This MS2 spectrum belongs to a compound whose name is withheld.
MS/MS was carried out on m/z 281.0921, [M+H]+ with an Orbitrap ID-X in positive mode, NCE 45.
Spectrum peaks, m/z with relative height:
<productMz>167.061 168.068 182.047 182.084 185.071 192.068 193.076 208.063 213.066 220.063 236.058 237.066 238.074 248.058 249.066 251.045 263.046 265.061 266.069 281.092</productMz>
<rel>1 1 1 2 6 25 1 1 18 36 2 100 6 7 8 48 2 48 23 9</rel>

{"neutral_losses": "CH3 (a methyl radical) to 266.069; CH4O (methanol) to 249.066", "formula": "C16H12N2O3", "groups": "methoxy; benzene ring; pyridine; indole", "smiles": "COc1c(OC)c2nccc3c4ccccc4n(c1=O)c23", "name": "4,5-DIMETHOXYCANTHIN-6-ONE"}
